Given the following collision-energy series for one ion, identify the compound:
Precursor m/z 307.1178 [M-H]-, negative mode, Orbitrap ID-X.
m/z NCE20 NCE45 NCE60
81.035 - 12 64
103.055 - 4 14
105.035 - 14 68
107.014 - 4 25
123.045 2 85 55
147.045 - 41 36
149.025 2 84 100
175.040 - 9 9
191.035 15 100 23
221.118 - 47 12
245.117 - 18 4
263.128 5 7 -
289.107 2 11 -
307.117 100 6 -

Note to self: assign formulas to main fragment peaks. 289.107 C16H17O5-; 245.117 C15H17O3-. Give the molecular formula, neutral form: C16H20O6. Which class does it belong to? Macrolides and analogues. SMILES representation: CC1CCCC(O)CC(=O)Cc2cc(O)cc(O)c2C(=O)O1. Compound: (3S,7S)-7-hydroxyresorcylide.
